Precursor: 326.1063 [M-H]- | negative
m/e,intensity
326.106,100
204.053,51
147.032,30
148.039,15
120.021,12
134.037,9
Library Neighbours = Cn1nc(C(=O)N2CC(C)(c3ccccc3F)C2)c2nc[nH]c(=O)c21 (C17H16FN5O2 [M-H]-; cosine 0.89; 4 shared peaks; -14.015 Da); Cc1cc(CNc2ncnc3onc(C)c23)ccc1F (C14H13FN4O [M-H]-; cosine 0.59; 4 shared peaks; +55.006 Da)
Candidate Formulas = C16H14FN5O2 (+1.3 ppm), C12H23Cl2N3O3 (+5.9 ppm), C18H17NO5 (+8.9 ppm); 49 CHNOPSFCl formulas within 10 ppm
Formula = C16H14FN5O2
Precursor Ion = C16H13FN5O2-
Smiles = Cn1nc(C(=O)N2CC(c3ccccc3F)C2)c2nc[nH]c(=O)c21
Instrument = Bruker timsTOF Pro 2
Collision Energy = stepped 20/40/60 eV
Ccs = 178.3
